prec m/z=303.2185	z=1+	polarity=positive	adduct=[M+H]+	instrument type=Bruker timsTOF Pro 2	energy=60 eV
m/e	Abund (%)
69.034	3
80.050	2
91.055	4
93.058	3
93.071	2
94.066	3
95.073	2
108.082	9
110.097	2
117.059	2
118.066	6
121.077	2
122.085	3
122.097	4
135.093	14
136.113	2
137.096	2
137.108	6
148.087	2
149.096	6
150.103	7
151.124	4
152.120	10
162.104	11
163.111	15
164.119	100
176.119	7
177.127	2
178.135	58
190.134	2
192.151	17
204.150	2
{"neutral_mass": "302.2107", "formula": "C17H26N4O", "rdbe": "7", "smiles": "CCc1cc(CC)nc(N2CCCN(C(=O)C3CC3)CC2)n1"}
